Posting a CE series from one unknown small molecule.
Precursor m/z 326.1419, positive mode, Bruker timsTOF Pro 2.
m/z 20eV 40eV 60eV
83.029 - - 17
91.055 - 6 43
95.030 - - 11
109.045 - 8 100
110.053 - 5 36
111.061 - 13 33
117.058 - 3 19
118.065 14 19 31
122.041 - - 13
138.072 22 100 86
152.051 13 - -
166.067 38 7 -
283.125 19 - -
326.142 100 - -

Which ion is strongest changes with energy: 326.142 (C17H17FN5O+) at the low end, 109.045 (C7H6F+) at the high end.
adduct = [M+H]+
fragments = 166.067 C9H9FNO+; 152.051 C8H7FNO+; 138.072 C8H9FN+; 122.041 C7H5FN+; 118.065 C8H8N+; 111.061 C7H8F+; 110.053 C7H7F+; 109.045 C7H6F+
formula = C17H16FN5O
name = N-(3-fluoro-4-methylphenyl)-2-[5-(2-methylphenyl)-2H-1,2,3,4-tetrazol-2-yl]acetamide
smiles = Cc1ccc(NC(=O)Cn2nnc(-c3ccccc3C)n2)cc1F
